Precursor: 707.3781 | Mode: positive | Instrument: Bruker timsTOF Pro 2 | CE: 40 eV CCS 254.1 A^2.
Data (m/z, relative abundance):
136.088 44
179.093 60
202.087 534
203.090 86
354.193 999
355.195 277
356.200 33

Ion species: [2M+H]+. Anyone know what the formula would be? C19H23N5O2. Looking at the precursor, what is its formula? C38H47N10O4+. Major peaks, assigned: 354.193 C19H24N5O2+, 202.087 C12H12NO2+, 179.093 C8H11N4O+. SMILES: Cc1cc(C(=O)NCCc2nnc3n2CCC3)c(C)n1Cc1ccco1.
